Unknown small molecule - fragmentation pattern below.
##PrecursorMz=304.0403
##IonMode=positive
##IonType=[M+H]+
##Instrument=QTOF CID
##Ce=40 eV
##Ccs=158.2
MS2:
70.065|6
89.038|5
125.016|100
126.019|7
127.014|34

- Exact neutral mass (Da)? 303.0332
- Label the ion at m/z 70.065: C4H8N+
- Neutral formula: C12H14ClNO4S
- What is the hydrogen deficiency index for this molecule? 6
- Substructures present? carboxylic acid, sulfonamide, benzene ring, aryl chloride
- Report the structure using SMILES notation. C=CCN(CC(=O)O)S(=O)(=O)c1cc(Cl)ccc1C
